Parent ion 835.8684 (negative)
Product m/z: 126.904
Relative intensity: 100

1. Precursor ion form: [M+HCOO]-
2. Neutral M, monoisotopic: 790.8698
3. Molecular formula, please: C18H24I3N3O8
4. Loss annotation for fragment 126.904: C19H25I2N3O10
5. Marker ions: 126.904 = iodide
6. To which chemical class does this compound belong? Benzoic acids and derivatives
7. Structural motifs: amide; alcohol; methoxy; benzene ring
8. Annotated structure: COCC(=O)Nc1c(I)c(C(=O)NCC(O)CO)c(I)c(C(=O)N(C)CC(O)CO)c1I
9. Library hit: iopromide
10. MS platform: Orbitrap ID-X
11. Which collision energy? 60% (normalized)
